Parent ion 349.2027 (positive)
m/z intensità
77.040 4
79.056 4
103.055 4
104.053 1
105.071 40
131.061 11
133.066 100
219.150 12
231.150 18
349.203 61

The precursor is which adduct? [M+H]+. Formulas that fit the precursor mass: C21H24N4O (+1.2 ppm), C21H32S2 (+2.5 ppm), C18H34ClO2P (-8.8 ppm); 35 CHNOPSFCl formulas within 10 ppm. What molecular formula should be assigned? C21H24N4O. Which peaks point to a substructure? 77.040 = phenyl. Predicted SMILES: Cc1cccc(C(=O)N2CCN(Cc3nc4ccccc4[nH]3)CC2)c1C. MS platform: Bruker timsTOF Pro 2. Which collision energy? 20/40/60 eV combined. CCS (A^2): 186.3.
